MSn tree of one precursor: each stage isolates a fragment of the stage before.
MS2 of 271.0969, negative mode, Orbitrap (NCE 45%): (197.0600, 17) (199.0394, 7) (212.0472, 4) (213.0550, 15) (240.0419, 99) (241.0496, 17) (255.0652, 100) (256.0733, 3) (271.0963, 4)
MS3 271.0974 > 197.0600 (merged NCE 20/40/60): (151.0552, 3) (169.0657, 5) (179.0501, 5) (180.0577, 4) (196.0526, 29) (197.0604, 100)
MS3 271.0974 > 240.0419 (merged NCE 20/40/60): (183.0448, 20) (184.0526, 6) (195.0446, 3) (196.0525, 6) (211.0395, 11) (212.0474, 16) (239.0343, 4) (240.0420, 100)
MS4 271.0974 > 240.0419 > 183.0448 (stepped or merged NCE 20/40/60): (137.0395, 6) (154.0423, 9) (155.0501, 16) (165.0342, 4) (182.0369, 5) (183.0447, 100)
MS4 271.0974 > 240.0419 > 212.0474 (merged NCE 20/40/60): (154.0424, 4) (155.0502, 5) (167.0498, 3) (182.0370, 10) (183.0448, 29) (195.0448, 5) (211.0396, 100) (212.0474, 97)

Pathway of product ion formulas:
C16H15O4- -(C3H6O2)-> C13H9O2-
C16H15O4- -(C2H7)-> C14H8O4- -(CO)-> C13H8O3-
ADDUCT	[M-H]-
FORMULA	C16H16O4
CLASS	Stilbenes
SMILES	COc1cc(C=Cc2ccc(O)c(O)c2)cc(OC)c1
NAME	3'-Hydroxypterostilbene
